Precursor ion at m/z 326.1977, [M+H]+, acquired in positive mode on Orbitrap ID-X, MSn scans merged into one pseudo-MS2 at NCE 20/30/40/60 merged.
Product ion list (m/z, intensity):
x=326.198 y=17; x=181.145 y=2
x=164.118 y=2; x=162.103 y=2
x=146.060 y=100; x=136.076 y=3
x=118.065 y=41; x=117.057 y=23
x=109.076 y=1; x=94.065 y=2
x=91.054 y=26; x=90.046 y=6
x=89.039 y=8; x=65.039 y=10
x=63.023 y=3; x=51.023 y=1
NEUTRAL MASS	325.1903
PRECURSOR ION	C18H24N5O+
FRAGMENTS	146.060 C9H8NO+, 118.065 C8H8N+, 117.057 C8H7N+, 91.054 C7H7+, 65.039 C5H5+
DIAGNOSTIC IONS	91.054 = benzyl/tropylium
FORMULA	C18H23N5O
RDBE	10
GROUPS	amide, tertiary amine, aniline nitrogen, benzene ring, pyrrolidine, imidazole
SMILES	CN1CC(NC(=O)c2ccc3c(c2)CCN3)C(c2cncn2C)C1
